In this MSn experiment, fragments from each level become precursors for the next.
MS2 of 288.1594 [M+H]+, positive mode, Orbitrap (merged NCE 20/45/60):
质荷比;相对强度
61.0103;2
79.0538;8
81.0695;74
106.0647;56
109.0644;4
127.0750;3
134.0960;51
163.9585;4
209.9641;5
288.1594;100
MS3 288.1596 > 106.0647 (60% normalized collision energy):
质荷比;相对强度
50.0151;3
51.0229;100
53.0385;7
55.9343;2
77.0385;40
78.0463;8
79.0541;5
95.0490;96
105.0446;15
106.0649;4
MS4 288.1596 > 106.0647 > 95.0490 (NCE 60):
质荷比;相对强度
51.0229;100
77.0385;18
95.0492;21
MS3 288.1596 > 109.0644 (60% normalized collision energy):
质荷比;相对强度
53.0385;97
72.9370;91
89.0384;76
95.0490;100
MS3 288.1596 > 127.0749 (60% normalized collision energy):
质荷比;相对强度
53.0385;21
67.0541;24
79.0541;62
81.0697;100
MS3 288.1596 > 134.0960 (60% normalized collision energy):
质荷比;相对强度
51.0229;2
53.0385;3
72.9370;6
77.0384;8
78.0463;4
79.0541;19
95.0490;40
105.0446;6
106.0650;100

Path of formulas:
C17H22NO3+ -(C10H14O3)-> C7H8N+
C17H22NO3+ -(C10H13NO2)-> C7H9O+
C17H22NO3+ -(C10H11NO)-> C7H11O2+
C17H22NO3+ -(C8H10O3)-> C9H12N+
Formula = C17H21NO3
Smiles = OC(=O)C1CCC(C(=O)N2CCCc3ccccc32)CC1
